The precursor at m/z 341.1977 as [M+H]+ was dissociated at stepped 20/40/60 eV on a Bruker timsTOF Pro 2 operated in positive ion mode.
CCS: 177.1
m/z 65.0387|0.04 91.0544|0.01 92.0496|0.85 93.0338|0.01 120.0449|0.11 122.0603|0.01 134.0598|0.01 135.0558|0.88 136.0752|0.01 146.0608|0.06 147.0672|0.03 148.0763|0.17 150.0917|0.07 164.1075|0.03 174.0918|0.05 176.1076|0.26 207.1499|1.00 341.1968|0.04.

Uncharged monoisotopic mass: 340.1899
Proposed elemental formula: C19H24N4O2
Fragment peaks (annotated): 207.1499 C12H19N2O+, 176.1076 C11H14NO+, 150.0917 C9H12NO+, 148.0763 C9H10NO+, 146.0608 C9H8NO+, 135.0558 C7H7N2O+, 120.0449 C7H6NO+, 92.0496 C6H6N+
What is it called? 3-[(4-ethyl-3,4-dihydro-2H-1,4-benzoxazin-2-yl)methyl]-3-methyl-1-[(pyridin-2-yl)methyl]urea
Annotation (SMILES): CCN1CC(CN(C)C(=O)NCc2ccccn2)Oc2ccccc21
